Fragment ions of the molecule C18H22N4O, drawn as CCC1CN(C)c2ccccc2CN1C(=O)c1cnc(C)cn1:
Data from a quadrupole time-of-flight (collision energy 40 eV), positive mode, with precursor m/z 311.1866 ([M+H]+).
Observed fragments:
93.0454  38 <C5H5N2+>; 120.0565  78 <C6H6N3+>; 121.0404  13 <C6H5N2O+>; 134.0973  100 <C9H12N+>; 144.0814  29 <C10H10N+>; 145.0889  40 <C10H11N+>; 146.0955  23 <C10H12N+>; 158.0971  23 <C11H12N+>; 159.1044  26 <C11H13N+>; 174.1288  27 <C12H16N+>; 175.1258  13; 192.1136  13 <C10H14N3O+>
